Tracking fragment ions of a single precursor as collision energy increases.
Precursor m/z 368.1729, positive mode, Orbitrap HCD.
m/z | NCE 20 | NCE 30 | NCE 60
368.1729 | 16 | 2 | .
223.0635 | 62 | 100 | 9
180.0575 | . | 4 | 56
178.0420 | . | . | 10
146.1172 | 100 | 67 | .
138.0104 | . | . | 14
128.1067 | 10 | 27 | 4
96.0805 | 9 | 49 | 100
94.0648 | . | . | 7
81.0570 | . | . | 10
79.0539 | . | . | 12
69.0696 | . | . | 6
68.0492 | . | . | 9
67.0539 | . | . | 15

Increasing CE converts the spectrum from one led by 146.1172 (C7H16NO2+) to one led by 96.0805 (C6H10N+).
Question: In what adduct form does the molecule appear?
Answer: [M+H]+
Question: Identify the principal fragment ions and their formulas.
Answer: 223.0635 C11H12ClN2O+; 180.0575 C10H11ClN+; 178.0420 C10H9ClN+; 146.1172 C7H16NO2+; 138.0104 C7H5ClN+; 128.1067 C7H14NO+; 96.0805 C6H10N+; 79.0539 C6H7+
Question: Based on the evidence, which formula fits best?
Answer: C18H26ClN3O3
Question: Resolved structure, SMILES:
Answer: C(OC)C1(O)CCN(C(=O)NC2CCN(c3cccc(Cl)c3)C2)CC1
